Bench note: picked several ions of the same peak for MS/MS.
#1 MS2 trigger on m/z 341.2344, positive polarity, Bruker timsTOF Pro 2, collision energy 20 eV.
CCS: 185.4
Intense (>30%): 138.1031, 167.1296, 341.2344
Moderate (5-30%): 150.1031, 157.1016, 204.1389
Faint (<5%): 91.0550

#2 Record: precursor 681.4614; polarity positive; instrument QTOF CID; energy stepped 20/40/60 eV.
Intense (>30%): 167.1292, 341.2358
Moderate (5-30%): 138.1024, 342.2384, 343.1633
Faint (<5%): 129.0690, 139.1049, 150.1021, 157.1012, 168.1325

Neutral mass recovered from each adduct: 340.2271 from 341.2344 as [M+H]+, 340.2271 from 681.4614 as [2M+H]+.
1. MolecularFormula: C20H28N4O
2. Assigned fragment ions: from the [2M+H]+ precursor, 341.2358 C20H29N4O+, 167.1292 C8H15N4+, 157.1012 C12H13+, 150.1021 C8H12N3+, 138.1024 C7H12N3+
3. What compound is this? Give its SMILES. OCC1(C(NCc2nnc3n2CCCCC3)c2ccccc2)CCC1
4. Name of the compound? (1-{phenyl[({5H,6H,7H,8H,9H-[1,2,4]triazolo[4,3-a]azepin-3-yl}methyl)amino]methyl}cyclobutyl)methanol
